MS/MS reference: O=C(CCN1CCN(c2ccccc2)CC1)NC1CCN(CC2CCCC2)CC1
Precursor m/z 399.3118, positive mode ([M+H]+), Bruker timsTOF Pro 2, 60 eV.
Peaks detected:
strong (>30%): 70.066 104.050 132.081 160.100 175.124
medium (5-30%): 77.039
weak (<5%): 98.097 166.160
